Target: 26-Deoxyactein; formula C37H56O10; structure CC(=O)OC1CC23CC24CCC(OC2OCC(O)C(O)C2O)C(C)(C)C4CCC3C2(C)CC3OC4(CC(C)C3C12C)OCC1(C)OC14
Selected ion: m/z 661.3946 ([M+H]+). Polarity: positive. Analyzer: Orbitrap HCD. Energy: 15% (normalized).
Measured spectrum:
73.028 (8, C3H5O2+), 95.049 (12, C6H7O+), 123.080 (12, C8H11O+), 139.076 (8, C8H11O2+), 157.086 (8, C8H13O3+), 187.149 (10, C14H19+), 201.164 (8, C15H21+), 263.164 (9, C16H23O3+), 311.238 (12, C22H31O+), 313.250 (7), 337.252 (7, C24H33O+), 339.267 (8, C24H35O+), 365.284 (20, C26H37O+), 393.279 (15, C27H37O2+), 395.295 (9, C27H39O2+), 415.301 (9, C30H39O+), 433.310 (45, C30H41O2+), 451.320 (100, C30H43O3+), 469.331 (33, C30H45O4+)
